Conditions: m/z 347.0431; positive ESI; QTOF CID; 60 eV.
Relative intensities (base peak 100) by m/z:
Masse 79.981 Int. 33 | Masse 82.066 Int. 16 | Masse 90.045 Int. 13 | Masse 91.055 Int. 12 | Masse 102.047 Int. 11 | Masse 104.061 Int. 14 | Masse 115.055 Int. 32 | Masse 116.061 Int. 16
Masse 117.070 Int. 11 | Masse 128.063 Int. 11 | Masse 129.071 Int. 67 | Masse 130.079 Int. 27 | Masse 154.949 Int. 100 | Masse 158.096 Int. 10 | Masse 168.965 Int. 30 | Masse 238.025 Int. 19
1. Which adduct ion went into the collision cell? [M+H]+
2. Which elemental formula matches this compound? C13H19BrN2O2S
3. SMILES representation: c1(Br)ccc(C2CCN(S(=O)(=O)NCC)CC2)cc1
